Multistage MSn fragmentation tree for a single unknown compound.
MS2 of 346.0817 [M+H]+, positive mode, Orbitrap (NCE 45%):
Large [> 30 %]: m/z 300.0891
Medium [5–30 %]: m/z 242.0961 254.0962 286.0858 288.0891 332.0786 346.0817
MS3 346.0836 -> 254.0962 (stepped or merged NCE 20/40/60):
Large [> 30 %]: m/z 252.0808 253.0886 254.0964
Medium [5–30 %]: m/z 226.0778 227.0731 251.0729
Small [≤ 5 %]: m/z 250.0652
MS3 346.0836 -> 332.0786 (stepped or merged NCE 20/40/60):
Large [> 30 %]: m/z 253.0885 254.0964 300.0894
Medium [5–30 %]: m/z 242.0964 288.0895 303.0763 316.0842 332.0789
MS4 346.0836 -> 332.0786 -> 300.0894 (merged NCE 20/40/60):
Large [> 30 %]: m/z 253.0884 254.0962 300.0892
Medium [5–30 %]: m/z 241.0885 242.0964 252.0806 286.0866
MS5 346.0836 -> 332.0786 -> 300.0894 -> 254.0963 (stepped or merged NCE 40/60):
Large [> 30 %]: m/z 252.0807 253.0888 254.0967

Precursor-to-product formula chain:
C19H12N3O4+ -(N2O4)-> C19H12N+
C19H12N3O4+ -(N)-> C19H12N2O4+ -(O2)-> C19H12N2O2+ -(NO2)-> C19H12N+
Formula	C19H11N3O4
Smiles	O=[N+]([O-])c1ccc2c(c1)nc(-c1ccccc1)c1cc([N+](=O)[O-])ccc12
Name	3,8-Dinitro-6-phenylphenanthridine
